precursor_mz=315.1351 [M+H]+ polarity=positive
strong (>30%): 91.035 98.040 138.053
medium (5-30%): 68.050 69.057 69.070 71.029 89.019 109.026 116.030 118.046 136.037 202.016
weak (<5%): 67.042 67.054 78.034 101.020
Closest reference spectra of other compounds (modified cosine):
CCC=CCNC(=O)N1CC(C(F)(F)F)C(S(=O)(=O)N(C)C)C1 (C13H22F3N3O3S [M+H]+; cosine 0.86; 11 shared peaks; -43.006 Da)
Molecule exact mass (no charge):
314.1276
Candidate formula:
C12H21F3N2O2S
What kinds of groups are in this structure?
tertiary amine; sulfonamide; pyrrolidine; trifluoromethyl; prenyl
Structure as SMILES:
N(C)(C)S(=O)(=O)C1CN(CC=C(C)C)CC1C(F)(F)F
Instrument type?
Bruker timsTOF Pro 2
CE:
60 eV
Collision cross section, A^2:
162.4
